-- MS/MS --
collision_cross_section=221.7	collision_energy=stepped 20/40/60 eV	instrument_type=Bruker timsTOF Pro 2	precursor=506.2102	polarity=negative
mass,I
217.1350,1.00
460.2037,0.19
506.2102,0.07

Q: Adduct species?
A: [M+HCOO]-
Q: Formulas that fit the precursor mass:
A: C27H28FN3O3 (+1.1 ppm), C18H32ClN7O5 (-7.3 ppm), C25H36NO3PS (-7.3 ppm), C18H24F5N9 (+9.8 ppm); 162 CHNOPSFCl formulas within 10 ppm
Q: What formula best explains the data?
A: C27H28FN3O3
Q: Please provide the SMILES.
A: O=C(NCc1ccccc1)C1CCN(C(=O)NCc2ccccc2Oc2ccc(F)cc2)CC1
Q: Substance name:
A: N4-benzyl-N1-{[2-(4-fluorophenoxy)phenyl]methyl}piperidine-1,4-dicarboxamide
